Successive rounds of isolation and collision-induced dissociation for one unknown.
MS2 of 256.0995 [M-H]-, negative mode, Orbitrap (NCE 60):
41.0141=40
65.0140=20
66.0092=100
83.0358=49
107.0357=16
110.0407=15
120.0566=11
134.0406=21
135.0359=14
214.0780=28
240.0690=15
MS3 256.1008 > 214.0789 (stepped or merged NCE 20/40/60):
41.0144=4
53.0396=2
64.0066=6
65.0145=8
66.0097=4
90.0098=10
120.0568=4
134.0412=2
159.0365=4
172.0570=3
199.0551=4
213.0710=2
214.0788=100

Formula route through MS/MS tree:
C13H11FN5- -(CH2N2)-> C12H9FN3-
Predicted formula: C13H12FN5. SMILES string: CCc1cc(Nc2ccc(F)cc2)n2ncnc2n1.
